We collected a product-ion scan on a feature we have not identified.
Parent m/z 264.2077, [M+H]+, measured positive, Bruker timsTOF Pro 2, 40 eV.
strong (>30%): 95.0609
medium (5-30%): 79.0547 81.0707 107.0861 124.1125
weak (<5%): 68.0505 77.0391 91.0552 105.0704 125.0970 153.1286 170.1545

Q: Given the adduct [M+H]+, what is the neutral mass? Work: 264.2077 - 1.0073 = 263.2004 Da.
My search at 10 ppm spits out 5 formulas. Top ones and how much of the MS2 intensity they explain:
C12H26FN3O2 -1.8 ppm, 3%
C15H25N3O +2.5 ppm, 100%
C13H30NO2P -3.8 ppm, 65%
C14H30ClNO -4.4 ppm, 0%
C8H22FN9 +8.4 ppm, 12%
Most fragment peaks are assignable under C15H25N3O, so it is kept (+2.5 ppm, RDBE 5).
Product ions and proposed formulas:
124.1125 C8H14N+, loss of C7H12N2O
107.0861 C8H11+, loss of C7H15N3O
95.0609 C5H7N2+, loss of C10H19NO
81.0707 C6H9+, loss of C9H17N3O
79.0547 C6H7+, loss of C9H19N3O
Bond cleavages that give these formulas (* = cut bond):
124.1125 *NC1CC(*)C12CCCC2
107.0861 *C1CC(*)C12CCCC2
95.0609 *Cc1c[nH]nc1C
Identified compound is 3-ethoxy-N-[(3-methyl-1H-pyrazol-4-yl)methyl]spiro[3.4]octan-1-amine; C15H25N3O; CCOC1CC(NCc2c[nH]nc2C)C12CCCC2
Mirror-image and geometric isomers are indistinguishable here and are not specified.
